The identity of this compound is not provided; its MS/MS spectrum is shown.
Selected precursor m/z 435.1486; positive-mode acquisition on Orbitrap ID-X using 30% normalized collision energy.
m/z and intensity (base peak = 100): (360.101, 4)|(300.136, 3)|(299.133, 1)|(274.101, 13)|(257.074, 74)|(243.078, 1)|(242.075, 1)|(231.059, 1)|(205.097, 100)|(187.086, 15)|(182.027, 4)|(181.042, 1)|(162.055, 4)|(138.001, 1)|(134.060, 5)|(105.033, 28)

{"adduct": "[M+H]+", "formula": "C23H22N4O3S", "smiles": "O=C(CNC(=O)c1ccccc1)NCCSc1ccc(C(=O)Nc2ccccc2)cn1", "name": "N-PHENYL-6-({2-[2-(PHENYLFORMAMIDO)ACETAMIDO]ETHYL}SULFANYL)PYRIDINE-3-CARBOXAMIDE"}
